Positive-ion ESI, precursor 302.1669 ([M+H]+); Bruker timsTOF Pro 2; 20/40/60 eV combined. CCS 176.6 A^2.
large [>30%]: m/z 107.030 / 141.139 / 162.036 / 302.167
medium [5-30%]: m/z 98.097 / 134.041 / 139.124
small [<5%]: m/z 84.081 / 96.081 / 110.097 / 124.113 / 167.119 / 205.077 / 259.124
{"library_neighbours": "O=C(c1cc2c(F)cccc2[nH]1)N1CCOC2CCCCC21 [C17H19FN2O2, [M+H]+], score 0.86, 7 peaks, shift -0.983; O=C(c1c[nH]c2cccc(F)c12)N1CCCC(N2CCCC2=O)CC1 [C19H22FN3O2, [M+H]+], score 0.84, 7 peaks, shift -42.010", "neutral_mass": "301.1590", "candidate_formulas": "C19H24ClN (-0.3 ppm), C9H22ClF2N7 (+1.0 ppm), C17H20FN3O (+1.9 ppm), C9H24FN5O3S (+4.1 ppm), C12H23N5O2S (+7.9 ppm); 21 CHNOPSFCl formulas within 10 ppm", "formula": "C17H20FN3O", "precursor_ion": "C17H21FN3O+", "fragments": "162.036 C9H5FNO+, 141.139 C8H17N2+, 139.124 C8H15N2+, 134.041 C8H5FN+, 98.097 C6H12N+", "groups": "amide, tertiary amine, benzene ring, indole, piperidine, piperazine, aryl fluoride", "smiles": "O=C(c1cc2c(F)cccc2[nH]1)N1CCN2CCCCC2C1"}
